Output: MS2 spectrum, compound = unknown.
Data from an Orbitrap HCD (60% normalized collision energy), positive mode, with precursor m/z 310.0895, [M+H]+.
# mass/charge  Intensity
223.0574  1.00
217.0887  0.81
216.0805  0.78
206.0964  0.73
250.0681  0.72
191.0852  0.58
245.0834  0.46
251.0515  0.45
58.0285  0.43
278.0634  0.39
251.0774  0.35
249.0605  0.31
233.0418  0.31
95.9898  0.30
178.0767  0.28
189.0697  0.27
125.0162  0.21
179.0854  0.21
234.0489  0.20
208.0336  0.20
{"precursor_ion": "C18H16NO2S+", "fragments": "278.0634 C17H12NOS+; 251.0515 C16H11OS+; 250.0681 C16H12NS+", "formula": "C18H15NO2S", "smiles": "COC(=O)c1c(-c2ccc(-c3ccccc3)cc2)csc1N"}
